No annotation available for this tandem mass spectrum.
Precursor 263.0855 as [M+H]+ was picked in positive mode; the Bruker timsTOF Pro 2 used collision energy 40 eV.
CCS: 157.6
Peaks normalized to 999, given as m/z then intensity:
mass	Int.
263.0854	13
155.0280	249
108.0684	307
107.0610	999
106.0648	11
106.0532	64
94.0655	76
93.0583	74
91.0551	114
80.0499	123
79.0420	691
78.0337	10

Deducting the [M+H]+ adduct from the precursor gives 263.0855 - 1.0073 = 262.0782 Da.
Mass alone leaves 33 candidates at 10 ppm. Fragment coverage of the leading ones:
C11H8F2N6 +1.4 ppm, 100%
C13H14N2O2S +2.4 ppm, 100%
C8H9F3N6O -2.9 ppm, 100%
C10H13ClF2N4 -5.6 ppm, 100%
C9H14N2O7 -7.2 ppm, 100%
Spectrum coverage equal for C13H14N2O2S and C11H8F2N6. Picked C13H14N2O2S, +2.4 ppm, RDBE 8.
How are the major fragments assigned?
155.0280 C6H7N2OS+, loss of C7H8O
108.0684 C6H8N2+, loss of C7H7O2S
107.0610 C6H7N2+, loss of C7H8O2S
80.0499 C5H6N+, loss of C8H9NO2S
79.0420 C5H5N+, loss of C8H10NO2S
Everything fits 1-phenyl-N-[(pyridin-3-yl)methyl]methanesulfonamide, C13H14N2O2S, SMILES O=S(=O)(Cc1ccccc1)NCc1cccnc1.
